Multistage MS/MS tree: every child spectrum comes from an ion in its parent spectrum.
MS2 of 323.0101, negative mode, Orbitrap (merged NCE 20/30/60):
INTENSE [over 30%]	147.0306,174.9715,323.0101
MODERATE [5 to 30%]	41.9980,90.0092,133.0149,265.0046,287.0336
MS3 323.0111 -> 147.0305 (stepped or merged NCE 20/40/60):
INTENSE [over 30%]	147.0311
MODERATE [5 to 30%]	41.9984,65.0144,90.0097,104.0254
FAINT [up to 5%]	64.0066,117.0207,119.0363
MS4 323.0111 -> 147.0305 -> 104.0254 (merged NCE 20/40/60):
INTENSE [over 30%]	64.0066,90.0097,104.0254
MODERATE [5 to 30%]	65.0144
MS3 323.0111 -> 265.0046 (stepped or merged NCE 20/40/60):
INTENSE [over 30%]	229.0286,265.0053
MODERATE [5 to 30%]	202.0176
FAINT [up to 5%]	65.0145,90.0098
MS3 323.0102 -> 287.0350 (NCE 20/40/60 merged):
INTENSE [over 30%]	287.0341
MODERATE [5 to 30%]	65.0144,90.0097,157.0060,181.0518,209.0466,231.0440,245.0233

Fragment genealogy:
C13H9Cl2N4O2- -(C7H6Cl2O)-> C6H3N4O- -(CHNO)-> C5H2N3-
C13H9Cl2N4O2- -(C2H2O2)-> C11H7Cl2N4-
C13H9Cl2N4O2- -(ClH)-> C13H8ClN4O2-
- Give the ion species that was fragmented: [M-H]-
- Predicted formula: C13H10Cl2N4O2
- Resolved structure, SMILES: Cc1cc(Cl)cc(Cl)c1OCC(=O)Nc1[nH]ncc1C#N
